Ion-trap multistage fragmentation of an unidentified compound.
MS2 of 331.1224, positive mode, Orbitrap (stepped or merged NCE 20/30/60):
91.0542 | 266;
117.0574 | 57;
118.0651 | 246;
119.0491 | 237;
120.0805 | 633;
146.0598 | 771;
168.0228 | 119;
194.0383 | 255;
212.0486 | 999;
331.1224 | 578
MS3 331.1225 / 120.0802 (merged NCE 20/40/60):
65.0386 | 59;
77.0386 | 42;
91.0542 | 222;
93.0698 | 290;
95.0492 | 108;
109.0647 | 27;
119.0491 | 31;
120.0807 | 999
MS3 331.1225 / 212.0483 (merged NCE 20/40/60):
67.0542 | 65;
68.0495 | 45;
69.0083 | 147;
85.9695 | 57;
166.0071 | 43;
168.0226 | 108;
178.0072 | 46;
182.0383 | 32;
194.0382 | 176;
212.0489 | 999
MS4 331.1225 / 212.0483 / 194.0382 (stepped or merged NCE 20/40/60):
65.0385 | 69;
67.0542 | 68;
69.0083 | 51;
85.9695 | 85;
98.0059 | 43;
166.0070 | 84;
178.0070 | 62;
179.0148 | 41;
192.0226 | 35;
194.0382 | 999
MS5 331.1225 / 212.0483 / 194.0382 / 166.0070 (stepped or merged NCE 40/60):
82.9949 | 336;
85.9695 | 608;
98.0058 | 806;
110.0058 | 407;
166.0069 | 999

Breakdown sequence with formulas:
C16H19N4O2S+, minus C8H9N3O2S gives C8H10N+
C16H19N4O2S+, minus C8H9N gives C8H10N3O2S+, minus H2O gives C8H8N3OS+, minus C2H4 gives C6H4N3OS+
- Which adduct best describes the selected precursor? [M+H]+
- Formula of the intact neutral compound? C16H18N4O2S
- Best-matching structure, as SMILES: C1c2ccccc2CN1C(=O)Nc1nnc(C2CCOCC2)s1
